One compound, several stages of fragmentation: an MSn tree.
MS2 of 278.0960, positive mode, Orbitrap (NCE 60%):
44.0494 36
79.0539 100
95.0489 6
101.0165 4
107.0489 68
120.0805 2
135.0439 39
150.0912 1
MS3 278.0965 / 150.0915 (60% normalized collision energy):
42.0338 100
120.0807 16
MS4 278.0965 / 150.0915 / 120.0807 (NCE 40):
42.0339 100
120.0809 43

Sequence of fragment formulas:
C13H16N3O2S+, minus C4H4N2OS gives C9H12NO+, minus CH2O gives C8H10N+
Q: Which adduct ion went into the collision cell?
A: [M+H]+
Q: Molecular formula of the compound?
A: C13H15N3O2S
Q: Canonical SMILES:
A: Cc1nnc(CN(C)C(C(=O)O)c2ccccc2)s1
